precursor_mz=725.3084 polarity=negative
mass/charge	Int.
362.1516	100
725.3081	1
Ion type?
[2M-H]-
Formula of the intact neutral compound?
C21H21N3O3
Peak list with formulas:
362.1516 C21H20N3O3-
Instrument:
Bruker timsTOF Pro 2
CE:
20 eV
CCS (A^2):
256.7
